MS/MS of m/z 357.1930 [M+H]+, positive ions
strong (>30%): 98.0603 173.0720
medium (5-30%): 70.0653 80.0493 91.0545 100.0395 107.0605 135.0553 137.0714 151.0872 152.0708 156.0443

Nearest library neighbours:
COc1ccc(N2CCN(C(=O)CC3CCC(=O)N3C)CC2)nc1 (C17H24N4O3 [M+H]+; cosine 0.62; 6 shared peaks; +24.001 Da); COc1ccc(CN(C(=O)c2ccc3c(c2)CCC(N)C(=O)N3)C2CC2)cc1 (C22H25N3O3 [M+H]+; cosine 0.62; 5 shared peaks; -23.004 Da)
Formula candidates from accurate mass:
C19H24N4O3 (+2.5 ppm), C15H29FO8 (+3.0 ppm), C14H22F2N8O (-7.7 ppm); 48 CHNOPSFCl formulas within 10 ppm
Molecular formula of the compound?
C19H24N4O3
Calculated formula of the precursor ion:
C19H25N4O3+
Which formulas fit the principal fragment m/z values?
173.0720 C10H9N2O+; 152.0708 C8H10NO2+; 151.0872 C8H11N2O+; 135.0553 C7H7N2O+; 107.0605 C6H7N2+; 98.0603 C5H8NO+; 80.0493 C5H6N+; 70.0653 C4H8N+
Which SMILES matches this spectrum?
CC(C)c1ccc(-c2noc(CCC(=O)NC3CCC(=O)NC3)n2)cc1
MS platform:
Bruker timsTOF Pro 2
Collision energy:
60 eV
CCS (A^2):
186.9
